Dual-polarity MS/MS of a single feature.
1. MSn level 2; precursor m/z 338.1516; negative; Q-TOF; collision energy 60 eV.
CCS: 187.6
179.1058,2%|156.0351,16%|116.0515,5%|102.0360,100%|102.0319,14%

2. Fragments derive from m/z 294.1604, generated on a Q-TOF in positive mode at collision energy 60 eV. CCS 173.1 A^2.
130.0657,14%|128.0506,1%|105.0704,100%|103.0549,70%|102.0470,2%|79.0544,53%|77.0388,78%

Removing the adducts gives 293.1534 from 338.1516 as [M+HCOO]-; 293.1531 from 294.1604 as [M+H]+.
{"formula": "C18H19N3O", "fragments": "from the [M+H]+ precursor, 130.0657 C9H8N+; 105.0704 C8H9+; 103.0549 C8H7+; 79.0544 C6H7+; 77.0388 C6H5+", "smiles": "CC(NC(=O)NC(C)c1ccc(C#N)cc1)c1ccccc1", "name": "3-[1-(4-cyanophenyl)ethyl]-1-(1-phenylethyl)urea"}
